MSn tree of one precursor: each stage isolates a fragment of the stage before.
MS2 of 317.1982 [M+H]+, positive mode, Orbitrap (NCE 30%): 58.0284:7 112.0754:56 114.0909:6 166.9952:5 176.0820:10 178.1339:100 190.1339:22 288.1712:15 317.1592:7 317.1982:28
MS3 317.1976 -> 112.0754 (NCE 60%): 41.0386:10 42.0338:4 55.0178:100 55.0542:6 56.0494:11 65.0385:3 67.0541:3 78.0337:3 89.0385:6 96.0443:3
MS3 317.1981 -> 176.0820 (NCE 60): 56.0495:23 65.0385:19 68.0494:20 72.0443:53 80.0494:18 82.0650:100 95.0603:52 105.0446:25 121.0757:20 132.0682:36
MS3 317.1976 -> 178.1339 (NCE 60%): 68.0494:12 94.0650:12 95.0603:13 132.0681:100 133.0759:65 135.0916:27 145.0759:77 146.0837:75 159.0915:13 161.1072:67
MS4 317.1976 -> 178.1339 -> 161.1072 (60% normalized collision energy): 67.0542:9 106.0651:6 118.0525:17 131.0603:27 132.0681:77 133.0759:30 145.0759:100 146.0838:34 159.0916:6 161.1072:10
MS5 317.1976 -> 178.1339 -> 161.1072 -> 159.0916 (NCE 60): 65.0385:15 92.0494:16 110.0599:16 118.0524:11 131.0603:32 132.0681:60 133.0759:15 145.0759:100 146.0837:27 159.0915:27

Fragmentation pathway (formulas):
C17H25N4O2+ -(C11H15N3O)-> C6H10NO+
C17H25N4O2+ -(C8H15NO)-> C9H10N3O+
C17H25N4O2+ -(C7H9NO2)-> C10H16N3+ -(H3N)-> C10H13N2+ -(H2)-> C10H11N2+
- Identify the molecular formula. C17H24N4O2
- In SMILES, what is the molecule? Cc1ccnc(C2CCN(C(=O)C3(C)CCC(=O)NC3)CC2)n1
- Substance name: 5-methyl-5-[4-(4-methylpyrimidin-2-yl)piperidine-1-carbonyl]piperidin-2-one
